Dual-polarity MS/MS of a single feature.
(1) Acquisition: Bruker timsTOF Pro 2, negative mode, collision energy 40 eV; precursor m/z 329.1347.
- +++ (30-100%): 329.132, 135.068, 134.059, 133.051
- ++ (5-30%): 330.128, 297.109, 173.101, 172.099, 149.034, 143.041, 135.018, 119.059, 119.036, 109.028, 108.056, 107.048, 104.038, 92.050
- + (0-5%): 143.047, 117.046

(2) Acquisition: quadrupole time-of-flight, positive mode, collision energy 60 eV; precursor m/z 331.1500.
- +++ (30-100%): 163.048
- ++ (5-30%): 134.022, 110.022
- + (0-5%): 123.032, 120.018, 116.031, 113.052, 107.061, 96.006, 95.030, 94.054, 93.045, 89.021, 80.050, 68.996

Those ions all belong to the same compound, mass 330.1420 from 329.1347 as [M-H]-, 330.1427 from 331.1500 as [M+H]+.
Question: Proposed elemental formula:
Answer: C13H17F3N6O
Question: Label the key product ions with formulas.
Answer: from the [M-H]- precursor, 297.109 C12H12F3N6-; 143.041 C6H5F2N2-; 135.068 C6H7N4-; 133.051 C6H5N4-; 108.056 C5H6N3-
Question: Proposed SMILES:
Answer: COC1CN(Cc2cc(C(F)(F)F)nn2C)CC1c1c[nH]nn1
